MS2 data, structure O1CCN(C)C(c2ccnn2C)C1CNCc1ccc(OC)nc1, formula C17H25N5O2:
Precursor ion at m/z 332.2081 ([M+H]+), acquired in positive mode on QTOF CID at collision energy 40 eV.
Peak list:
{"mz_array": [122.0608, 151.0874, 125.0716, 94.0658], "intensity_array": [100, 12, 9, 8], "ion": ["C7H8NO+", "C8H11N2O+", "C6H9N2O+", "C6H8N+"]}
CCS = 181.5
